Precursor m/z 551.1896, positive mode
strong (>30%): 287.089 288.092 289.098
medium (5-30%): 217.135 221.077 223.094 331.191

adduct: [2M+Na]+
formula: C15H12N4O
instrument: Bruker timsTOF Pro 2
collision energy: 40 eV
ccs: 233.3
